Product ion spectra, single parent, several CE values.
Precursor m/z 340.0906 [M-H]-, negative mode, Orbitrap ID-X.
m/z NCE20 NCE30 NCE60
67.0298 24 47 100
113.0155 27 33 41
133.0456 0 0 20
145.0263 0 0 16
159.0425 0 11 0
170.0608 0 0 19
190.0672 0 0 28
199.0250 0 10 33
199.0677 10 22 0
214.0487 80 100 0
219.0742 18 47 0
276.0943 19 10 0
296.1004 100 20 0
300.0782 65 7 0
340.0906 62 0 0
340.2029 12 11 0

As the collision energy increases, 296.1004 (C14H13F3N3O-) gives way to 67.0298 (C3H3N2-) as the dominant ion.
{"formula": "C15H14F3N3O3", "smiles": "CN(Cc1ccccc1C(F)(F)F)C(=O)Cn1cc(C(=O)O)cn1"}
